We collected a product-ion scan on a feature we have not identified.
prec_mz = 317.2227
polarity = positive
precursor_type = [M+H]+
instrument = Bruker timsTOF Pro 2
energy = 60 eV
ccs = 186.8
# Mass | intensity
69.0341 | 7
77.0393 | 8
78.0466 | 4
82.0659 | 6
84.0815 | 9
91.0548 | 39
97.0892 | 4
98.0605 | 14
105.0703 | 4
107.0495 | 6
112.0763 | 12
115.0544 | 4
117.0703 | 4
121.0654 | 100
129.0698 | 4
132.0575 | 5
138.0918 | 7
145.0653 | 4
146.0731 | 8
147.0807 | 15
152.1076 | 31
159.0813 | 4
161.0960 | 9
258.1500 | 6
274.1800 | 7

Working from [M+H]+: M = 317.2227 - 1.0073 = 316.2154 Da.
How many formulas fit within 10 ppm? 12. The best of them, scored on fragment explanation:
C19H28N2O2 +1.1 ppm, 100%
C14H29ClN6 +3.8 ppm, 55%
C12H25FN8O +6.0 ppm, 84%
C15H24N8 +9.6 ppm, 32%
Best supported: C19H28N2O2, mass error +1.1 ppm, RDBE 7.
With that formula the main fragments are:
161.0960 C11H13O+, loss of C8H16N2O
152.1076 C9H14NO+, loss of C10H15NO
147.0807 C10H11O+, loss of C9H18N2O
121.0654 C8H9O+, loss of C11H20N2O
112.0763 C6H10NO+, loss of C13H19NO
98.0605 C5H8NO+, loss of C14H21NO
91.0548 C7H7+, loss of C12H22N2O2; benzyl/tropylium
Substructures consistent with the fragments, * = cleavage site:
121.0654 *Cc1cccc(OC)c1
112.0763 *C(=O)C1CCNC1C
98.0605 *C(=O)C1CCNC1*
91.0548 *Cc1cccc(*)c1
All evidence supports C19H28N2O2 with the connectivity COc1cccc(CC2CCN(C(=O)C3CCNC3C)CC2)c1.
